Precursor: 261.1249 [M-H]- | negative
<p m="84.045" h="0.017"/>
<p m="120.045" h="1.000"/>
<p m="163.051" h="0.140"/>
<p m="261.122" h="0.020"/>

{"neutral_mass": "262.1317", "candidate_formulas": "C14H18N2O3 (+1.7 ppm), C12H20F2N2S (+2.5 ppm), C13H23ClO3 (-5.3 ppm), C8H19N6O2P (+5.6 ppm); 13 CHNOPSFCl formulas within 10 ppm", "formula": "C14H18N2O3", "smiles": "NC(=O)c1ccc(C(=O)NC2CCCC2CO)cc1", "instrument": "Bruker timsTOF Pro 2", "collision_energy": "40 eV", "ccs": "165.1"}
